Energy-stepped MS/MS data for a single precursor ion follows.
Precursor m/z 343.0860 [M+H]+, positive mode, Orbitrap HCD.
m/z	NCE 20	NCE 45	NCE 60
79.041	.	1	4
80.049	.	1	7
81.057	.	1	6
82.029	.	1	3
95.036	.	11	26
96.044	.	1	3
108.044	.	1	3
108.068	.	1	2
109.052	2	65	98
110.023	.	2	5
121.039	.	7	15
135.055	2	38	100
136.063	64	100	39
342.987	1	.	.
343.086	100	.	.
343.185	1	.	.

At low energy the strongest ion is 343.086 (C16H15N4O3S+), but at high energy 135.055 (C7H7N2O+) outgrows it.
- For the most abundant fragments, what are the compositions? 136.063 C7H8N2O+; 135.055 C7H7N2O+; 121.039 C6H5N2O+
- Formula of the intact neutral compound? C16H14N4O3S
- What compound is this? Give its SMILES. O=S(=O)(c1cnn(-c2ccccc2)c1)N1CCOc2ccncc21
